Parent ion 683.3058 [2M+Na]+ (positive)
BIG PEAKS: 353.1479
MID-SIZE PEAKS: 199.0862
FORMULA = C18H22N2O4
FRAGMENTS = 353.1479 C18H22N2NaO4+; 199.0862 C12H11N2O+
SMILES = O=C(CC1(C(=O)O)CCCC1)Nc1ccc(C(=O)NC2CC2)cc1
INSTRUMENT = Bruker timsTOF Pro 2
COLLISION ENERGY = stepped 20/40/60 eV
CCS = 260.2
